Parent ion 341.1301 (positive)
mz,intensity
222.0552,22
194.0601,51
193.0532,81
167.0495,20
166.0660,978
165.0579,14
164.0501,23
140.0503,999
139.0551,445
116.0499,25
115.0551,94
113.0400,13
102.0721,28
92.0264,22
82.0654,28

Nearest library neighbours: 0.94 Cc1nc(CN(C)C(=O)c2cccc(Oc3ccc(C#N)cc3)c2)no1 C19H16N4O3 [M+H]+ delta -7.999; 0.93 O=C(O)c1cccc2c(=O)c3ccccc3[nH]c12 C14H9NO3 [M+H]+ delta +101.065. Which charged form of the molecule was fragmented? [M+H]+. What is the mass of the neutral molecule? 340.1223. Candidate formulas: C20H21O3P (0.0 ppm), C12H23ClFN4O2P (-0.9 ppm), C19H17FN2O3 (+1.5 ppm), C16H21FN2O3S (-8.4 ppm); 72 CHNOPSFCl formulas within 10 ppm. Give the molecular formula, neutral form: C19H17FN2O3. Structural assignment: N#Cc1ccc(Oc2cccc(C(=O)N3CC(F)CC3CO)c2)cc1. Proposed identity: 4-{3-[(2S,4S)-4-fluoro-2-(hydroxymethyl)pyrrolidine-1-carbonyl]phenoxy}benzonitrile. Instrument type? Bruker timsTOF Pro 2. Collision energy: 60 eV. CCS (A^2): 187.1.
